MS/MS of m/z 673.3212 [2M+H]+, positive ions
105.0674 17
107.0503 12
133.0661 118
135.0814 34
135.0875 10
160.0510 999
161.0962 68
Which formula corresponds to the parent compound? C19H20N4O2. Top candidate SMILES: CCOc1ccc(C2CC2NC(=O)c2c(C)nn3cccnc23)cc1. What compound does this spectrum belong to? N-[(1R,2S)-2-(4-ethoxyphenyl)cyclopropyl]-2-methylpyrazolo[1,5-a]pyrimidine-3-carboxamide. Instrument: Bruker timsTOF Pro 2. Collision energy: 60 eV. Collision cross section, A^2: 249.9.
